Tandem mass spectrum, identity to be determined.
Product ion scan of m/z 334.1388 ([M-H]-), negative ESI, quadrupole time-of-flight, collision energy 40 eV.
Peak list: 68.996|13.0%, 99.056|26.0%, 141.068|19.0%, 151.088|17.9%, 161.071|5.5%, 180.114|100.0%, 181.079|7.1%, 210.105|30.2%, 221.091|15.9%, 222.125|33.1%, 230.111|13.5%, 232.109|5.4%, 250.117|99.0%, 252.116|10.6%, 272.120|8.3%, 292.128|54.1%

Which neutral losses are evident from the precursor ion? C2H2O (ketene) to 292.128
Best-fit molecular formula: C14H20F3N3O3
Write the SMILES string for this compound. CC(=O)N1CC(C(=O)NC2CCC(C(F)(F)F)N(C(C)=O)C2)C1
